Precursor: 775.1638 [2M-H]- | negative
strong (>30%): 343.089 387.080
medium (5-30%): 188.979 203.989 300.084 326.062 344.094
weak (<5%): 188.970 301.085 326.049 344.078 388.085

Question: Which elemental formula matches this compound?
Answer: C16H21ClN2O5S
Question: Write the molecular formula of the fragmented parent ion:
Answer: C32H41Cl2N4O10S2-
Question: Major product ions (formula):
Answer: 343.089 C15H20ClN2O3S-, 203.989 C7H7ClNO2S-
Question: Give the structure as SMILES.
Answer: Cc1c(Cl)cc(C(=O)O)cc1S(=O)(=O)N1CCCC(CC(N)=O)CC1
Question: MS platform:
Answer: Bruker timsTOF Pro 2
Question: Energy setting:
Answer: 60 eV
Question: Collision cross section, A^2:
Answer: 268.6
